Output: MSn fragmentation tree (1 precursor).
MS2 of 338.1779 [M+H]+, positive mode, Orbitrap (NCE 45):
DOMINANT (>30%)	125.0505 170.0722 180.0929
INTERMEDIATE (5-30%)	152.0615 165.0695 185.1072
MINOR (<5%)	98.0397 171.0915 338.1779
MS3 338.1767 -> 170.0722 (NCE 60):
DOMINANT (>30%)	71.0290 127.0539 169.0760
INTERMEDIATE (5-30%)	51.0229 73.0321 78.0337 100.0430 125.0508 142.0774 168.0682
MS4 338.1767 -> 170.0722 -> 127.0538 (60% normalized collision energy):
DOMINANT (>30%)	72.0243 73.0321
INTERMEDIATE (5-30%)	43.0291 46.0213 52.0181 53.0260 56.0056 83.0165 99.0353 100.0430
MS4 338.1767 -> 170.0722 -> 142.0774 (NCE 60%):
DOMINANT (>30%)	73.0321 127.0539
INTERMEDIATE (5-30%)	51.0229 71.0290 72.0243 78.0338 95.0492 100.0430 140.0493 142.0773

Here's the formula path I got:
C19H21FN5+ -(C9H13FN2)-> C10H8N3+ -(HN3)-> C10H7+
1. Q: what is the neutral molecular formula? C19H20FN5
2. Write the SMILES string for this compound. CCc1ncnc(N2CC(n3c(C4CC4)nc4ccccc43)C2)c1F
